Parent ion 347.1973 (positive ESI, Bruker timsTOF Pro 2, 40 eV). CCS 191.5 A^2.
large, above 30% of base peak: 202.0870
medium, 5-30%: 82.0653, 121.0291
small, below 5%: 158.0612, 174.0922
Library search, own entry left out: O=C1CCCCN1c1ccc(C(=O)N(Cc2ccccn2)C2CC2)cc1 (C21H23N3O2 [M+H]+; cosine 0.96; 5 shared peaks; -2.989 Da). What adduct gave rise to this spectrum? [M+H]+. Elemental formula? C19H26N2O4. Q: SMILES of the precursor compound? COC(=O)C(CC(C)C)NC(=O)c1ccc(N2CCCCC2=O)cc1. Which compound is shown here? methyl 4-methyl-2-{[4-(2-oxopiperidin-1-yl)phenyl]formamido}pentanoate.
